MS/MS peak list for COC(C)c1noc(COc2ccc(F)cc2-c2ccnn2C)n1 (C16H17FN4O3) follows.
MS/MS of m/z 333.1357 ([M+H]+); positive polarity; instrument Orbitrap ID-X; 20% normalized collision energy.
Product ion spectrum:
TALL, > 30 %:
59.049 [C3H7O+] 205.077 [C11H10FN2O+]
MEDIUM, 5–30 %:
69.033 187.087 [C11H11N2O+] 233.072 [C12H10FN2O2+] 275.094 [C13H12FN4O2+] 333.136 [C16H18FN4O3+]
